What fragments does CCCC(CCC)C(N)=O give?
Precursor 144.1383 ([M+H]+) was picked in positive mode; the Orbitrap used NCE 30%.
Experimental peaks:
TALL (> 30 %): 43.0540 [C3H7+] 57.0695 [C4H9+] 144.1377 [C8H18NO+]
MEDIUM (5–30 %): 41.0384 [C3H5+] 67.0538 [C5H7+] 71.0487 [C4H7O+] 72.0439 [C3H6NO+] 116.1065 [C6H14NO+]
